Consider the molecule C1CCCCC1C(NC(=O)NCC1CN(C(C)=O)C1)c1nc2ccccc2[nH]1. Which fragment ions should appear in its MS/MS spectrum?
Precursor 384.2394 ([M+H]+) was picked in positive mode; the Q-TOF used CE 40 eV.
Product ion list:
mz:
112.0763 113.0717 119.0610 131.0609 131.0820 132.0690 155.0821 172.1083 213.1393 256.1448
int:
24 40 31 41 29 73 99 68 999 97
ann:
[C6H10NO+] [C5H9N2O+] [C7H7N2+] [C8H7N2+] - [C8H8N2+] [C7H11N2O2+] [C7H14N3O2+] [C14H17N2+] [C15H18N3O+]
Ion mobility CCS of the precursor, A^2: 193.1
